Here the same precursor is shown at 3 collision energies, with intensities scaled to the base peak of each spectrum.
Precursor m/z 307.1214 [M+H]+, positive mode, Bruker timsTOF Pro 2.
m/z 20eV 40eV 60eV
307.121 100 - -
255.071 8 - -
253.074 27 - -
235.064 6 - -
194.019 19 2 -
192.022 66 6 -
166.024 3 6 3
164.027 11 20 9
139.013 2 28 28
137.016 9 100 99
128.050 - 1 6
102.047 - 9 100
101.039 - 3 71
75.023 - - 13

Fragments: 253.074 C12H14ClN2O2+, 192.022 C10H7ClNO+, 164.027 C9H7ClN+, 75.023 C6H3+
Formula: C16H19ClN2O2
Smiles: OCCN(Cc1coc(-c2cccc(Cl)c2)n1)CC1CC1
